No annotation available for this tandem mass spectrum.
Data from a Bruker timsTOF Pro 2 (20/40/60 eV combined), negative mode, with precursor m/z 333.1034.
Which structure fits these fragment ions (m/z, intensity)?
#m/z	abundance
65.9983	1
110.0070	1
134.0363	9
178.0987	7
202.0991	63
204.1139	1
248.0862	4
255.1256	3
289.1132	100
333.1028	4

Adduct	[M-H]-
Neutral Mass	334.1100
Precursor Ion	C15H17N4O3S-
Fragments	289.1132 C14H17N4OS-; 178.0987 C9H12N3O-; 134.0363 C6H4N3O-
Neutral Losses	CO2 (carbon dioxide) to 289.1132
Formula	C15H18N4O3S
Rdbe	9
Groups	carboxylic acid, amide, pyrazole, thiazole
Smiles	O=C(O)c1csc(CCNC(=O)c2ccnn2C2CCCC2)n1
